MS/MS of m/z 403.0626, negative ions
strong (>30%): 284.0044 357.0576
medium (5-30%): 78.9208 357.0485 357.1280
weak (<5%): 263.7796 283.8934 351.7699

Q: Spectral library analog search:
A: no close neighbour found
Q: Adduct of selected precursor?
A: [M+HCOO]-
Q: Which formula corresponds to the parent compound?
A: C13H19BrN4O3
Q: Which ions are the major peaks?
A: 357.0576 C13H18BrN4O3-, 284.0044 C10H11BrN3O2-, 78.9208 Br-
Q: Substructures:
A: amide; alcohol; piperidine; pyrazole; aryl bromide
Q: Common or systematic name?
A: 2-[1-(4-bromo-1-methyl-1H-pyrazole-3-carbonyl)-3-hydroxypiperidin-3-yl]-N-methylacetamide
Q: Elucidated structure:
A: CNC(=O)CC1(O)CCCN(C(=O)c2nn(C)cc2Br)C1
Q: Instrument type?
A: Bruker timsTOF Pro 2
Q: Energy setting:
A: 20/40/60 eV combined
Q: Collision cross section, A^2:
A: 179.1
